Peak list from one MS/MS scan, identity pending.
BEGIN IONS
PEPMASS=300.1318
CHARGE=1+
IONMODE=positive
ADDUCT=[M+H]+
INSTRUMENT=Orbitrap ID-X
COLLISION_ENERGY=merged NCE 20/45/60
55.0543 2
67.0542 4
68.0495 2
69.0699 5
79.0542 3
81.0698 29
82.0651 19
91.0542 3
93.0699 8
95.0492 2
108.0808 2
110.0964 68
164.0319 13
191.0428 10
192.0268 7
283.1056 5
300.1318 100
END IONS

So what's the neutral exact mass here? 299.1245
Elemental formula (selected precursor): C14H17F3N3O+
Note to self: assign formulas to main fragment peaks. 283.1056 C14H14F3N2O+; 191.0428 C7H6F3N2O+; 110.0964 C7H12N+; 93.0699 C7H9+; 82.0651 C5H8N+; 81.0698 C6H9+; 69.0699 C5H9+; 67.0542 C5H7+
m/z 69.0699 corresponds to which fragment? C5H9+
Losses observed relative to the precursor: H3N (ammonia) to 283.1056
Give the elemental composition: C14H16F3N3O
How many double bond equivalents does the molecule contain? 7
What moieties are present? amide; secondary amine; pyridine; pyrrolidine; trifluoromethyl
Any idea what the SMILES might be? O=C(NC12CCCC1NCC2)c1cc(C(F)(F)F)ccn1
